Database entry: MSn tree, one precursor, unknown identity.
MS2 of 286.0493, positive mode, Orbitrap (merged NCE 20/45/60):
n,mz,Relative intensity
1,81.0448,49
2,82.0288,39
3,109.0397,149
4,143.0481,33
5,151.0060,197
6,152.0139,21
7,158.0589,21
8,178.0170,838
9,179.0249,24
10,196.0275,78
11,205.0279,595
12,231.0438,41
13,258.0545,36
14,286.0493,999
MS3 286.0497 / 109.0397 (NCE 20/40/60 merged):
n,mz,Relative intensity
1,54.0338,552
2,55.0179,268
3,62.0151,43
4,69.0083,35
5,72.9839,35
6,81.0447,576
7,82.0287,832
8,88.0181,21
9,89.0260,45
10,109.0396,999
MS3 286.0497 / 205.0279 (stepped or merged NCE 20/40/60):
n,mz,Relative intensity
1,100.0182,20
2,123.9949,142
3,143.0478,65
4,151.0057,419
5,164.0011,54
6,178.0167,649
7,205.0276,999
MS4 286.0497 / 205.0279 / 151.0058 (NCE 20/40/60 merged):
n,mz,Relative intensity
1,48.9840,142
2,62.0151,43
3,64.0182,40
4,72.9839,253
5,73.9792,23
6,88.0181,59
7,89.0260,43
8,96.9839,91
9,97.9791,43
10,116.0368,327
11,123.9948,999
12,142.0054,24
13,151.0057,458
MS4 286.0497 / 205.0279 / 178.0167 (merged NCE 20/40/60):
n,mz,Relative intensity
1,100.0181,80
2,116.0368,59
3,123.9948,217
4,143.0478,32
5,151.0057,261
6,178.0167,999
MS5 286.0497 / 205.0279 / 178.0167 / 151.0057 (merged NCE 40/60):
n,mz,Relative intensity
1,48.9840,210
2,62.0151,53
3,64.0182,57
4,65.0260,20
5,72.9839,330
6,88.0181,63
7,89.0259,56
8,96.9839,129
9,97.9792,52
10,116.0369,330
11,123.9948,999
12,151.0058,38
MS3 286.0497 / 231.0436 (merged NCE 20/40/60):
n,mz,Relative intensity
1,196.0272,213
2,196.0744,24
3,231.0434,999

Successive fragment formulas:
C13H9ClN5O+, minus C4H3NO gives C9H6ClN4+, minus C2H2N2 gives C7H4ClN2+
C13H9ClN5O+, minus C4H3NO gives C9H6ClN4+, minus CHN gives C8H5ClN3+, minus CHN gives C7H4ClN2+
C13H9ClN5O+, minus C2HNO gives C11H8ClN4+
ADDUCT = [M+H]+
FORMULA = C13H8ClN5O
CLASS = Diazanaphthalenes / Benzodiazines
SMILES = Nc1nc2ccc(Cl)cc2c2nc(-c3ccco3)nn12
